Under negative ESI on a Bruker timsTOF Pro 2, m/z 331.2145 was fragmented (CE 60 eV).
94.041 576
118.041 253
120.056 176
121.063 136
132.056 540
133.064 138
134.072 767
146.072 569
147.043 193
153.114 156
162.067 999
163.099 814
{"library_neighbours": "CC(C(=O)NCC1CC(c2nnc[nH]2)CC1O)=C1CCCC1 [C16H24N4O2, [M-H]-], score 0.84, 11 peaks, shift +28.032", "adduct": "[M-H]-", "neutral_mass": "332.2212", "formula": "C18H28N4O2", "groups": "amide, alcohol", "smiles": "CC1(C)CCC(=CC(=O)NCC2CC(c3nnc[nH]3)CC2O)CC1", "name": "2-(4,4-dimethylcyclohexylidene)-N-{[(1S,2S,4R)-2-hydroxy-4-(4H-1,2,4-triazol-3-yl)cyclopentyl]methyl}acetamide"}
